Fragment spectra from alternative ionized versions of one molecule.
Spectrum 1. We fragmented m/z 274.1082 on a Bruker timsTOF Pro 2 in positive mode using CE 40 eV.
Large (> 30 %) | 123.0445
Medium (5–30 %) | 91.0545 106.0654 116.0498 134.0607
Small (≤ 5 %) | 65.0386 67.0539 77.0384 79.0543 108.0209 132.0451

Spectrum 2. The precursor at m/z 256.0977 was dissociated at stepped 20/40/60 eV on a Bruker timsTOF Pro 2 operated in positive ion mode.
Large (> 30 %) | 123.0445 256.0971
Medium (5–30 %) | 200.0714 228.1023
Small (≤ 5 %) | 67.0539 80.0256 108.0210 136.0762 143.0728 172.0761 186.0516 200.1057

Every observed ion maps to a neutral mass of 273.1009 from 274.1082 as [M+H]+; 273.1010 from 256.0977 as [M+H-H2O]+.
Q: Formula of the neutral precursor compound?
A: C15H15NO4
Q: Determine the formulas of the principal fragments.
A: from the [M+H]+ precursor, 134.0607 C8H8NO+; 123.0445 C7H7O2+; 116.0498 C8H6N+; 106.0654 C7H8N+; 91.0545 C7H7+
Q: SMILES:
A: CCc1ccc(C(=O)N(C)c2ccccc2C(=O)O)o1
